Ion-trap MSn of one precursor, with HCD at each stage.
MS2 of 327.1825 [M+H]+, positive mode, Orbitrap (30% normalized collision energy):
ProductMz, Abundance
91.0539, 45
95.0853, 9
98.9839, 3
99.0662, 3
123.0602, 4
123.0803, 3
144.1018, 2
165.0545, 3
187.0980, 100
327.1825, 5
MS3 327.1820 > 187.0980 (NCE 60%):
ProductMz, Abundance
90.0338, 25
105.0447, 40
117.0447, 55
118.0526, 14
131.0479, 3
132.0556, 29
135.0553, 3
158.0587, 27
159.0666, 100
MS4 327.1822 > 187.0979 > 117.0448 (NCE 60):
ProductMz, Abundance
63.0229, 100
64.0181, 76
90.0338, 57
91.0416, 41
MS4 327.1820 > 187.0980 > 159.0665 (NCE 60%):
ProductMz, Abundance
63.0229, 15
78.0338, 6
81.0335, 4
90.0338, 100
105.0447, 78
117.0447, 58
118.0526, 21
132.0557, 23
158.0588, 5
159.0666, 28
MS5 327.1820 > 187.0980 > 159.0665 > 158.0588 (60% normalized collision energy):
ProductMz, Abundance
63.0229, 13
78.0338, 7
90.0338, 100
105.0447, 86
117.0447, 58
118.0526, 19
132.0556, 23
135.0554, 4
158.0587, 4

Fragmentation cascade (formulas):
C18H23N4O2+ -(C8H12O2)-> C10H11N4+ -(C2H4)-> C8H7N4+ -(H)-> C8H6N4+
Chemical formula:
C18H22N4O2
Molecular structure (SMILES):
CCn1c(NC(=O)CCC2CCOCC2)nc2cc(C#N)ccc21
